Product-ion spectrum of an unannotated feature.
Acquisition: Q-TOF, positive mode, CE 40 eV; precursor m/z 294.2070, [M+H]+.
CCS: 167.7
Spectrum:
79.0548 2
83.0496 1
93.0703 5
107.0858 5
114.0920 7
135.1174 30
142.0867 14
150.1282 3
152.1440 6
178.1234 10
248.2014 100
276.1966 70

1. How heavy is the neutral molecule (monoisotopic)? 293.1991
2. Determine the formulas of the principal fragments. 276.1966 C17H26NO2+; 248.2014 C16H26NO+; 178.1234 C11H16NO+; 152.1440 C10H18N+; 142.0867 C7H12NO2+; 135.1174 C10H15+; 114.0920 C6H12NO+; 93.0703 C7H9+
3. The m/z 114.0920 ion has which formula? C6H12NO+
4. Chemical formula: C17H27NO3
5. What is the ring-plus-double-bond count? 5
6. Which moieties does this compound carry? carboxylic acid; amide
7. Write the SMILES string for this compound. C1C2CC3CC1CN(C(=O)CC(C)(C)CC(=O)O)C(C3)C2
8. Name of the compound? 5-{4-azatricyclo[4.3.1.1,3,8]undecan-4-yl}-3,3-dimethyl-5-oxopentanoic acid
